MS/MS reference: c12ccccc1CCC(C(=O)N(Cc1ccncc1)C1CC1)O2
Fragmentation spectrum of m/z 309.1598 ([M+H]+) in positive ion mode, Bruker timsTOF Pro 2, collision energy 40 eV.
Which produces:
80.0502 90
93.0581 376
105.0708 166
106.0667 150
118.0662 82
120.0816 128
133.0655 203
133.0773 158
147.0925 205
148.1006 753
203.1184 999
Collision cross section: 169.3
